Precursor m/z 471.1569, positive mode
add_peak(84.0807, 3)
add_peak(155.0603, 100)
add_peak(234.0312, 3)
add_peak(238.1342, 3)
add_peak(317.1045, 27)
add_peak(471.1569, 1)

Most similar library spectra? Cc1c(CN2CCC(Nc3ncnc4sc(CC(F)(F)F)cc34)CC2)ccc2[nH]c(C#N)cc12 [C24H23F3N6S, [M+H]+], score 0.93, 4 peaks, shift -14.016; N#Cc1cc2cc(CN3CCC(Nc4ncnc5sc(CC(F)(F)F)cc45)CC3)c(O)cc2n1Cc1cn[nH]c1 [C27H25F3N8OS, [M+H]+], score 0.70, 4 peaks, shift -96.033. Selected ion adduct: [M+H]+. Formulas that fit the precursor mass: C23H21F3N6S (-0.9 ppm), C25H24F6S (-1.4 ppm), C23H19ClN10 (+2.9 ppm), C14H22ClF3N10O3 (-4.4 ppm); 174 CHNOPSFCl formulas within 5 ppm. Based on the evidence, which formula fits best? C23H21F3N6S. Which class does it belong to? Organoheterocyclic compounds > Thienopyrimidines. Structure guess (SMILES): N#Cc1cc2cc(CN3CCC(Nc4ncnc5sc(CC(F)(F)F)cc45)CC3)ccc2[nH]1. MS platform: Orbitrap ID-X. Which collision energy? NCE 30%.
